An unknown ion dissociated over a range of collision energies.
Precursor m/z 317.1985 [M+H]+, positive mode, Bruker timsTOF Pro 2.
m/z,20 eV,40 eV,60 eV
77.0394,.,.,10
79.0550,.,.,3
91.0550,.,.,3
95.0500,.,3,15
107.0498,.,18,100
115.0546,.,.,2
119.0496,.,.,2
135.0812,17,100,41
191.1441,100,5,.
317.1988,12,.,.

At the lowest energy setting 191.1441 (C13H19O+) is the base peak; at the highest, 107.0498 (C7H7O+) is.
{"fragments": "191.1441 C13H19O+; 135.0812 C9H11O+; 107.0498 C7H7O+; 95.0500 C6H7O+", "formula": "C17H24N4O2", "smiles": "CC(C)COc1ccc(C(C)(C)C(=O)NCc2nnc[nH]2)cc1"}
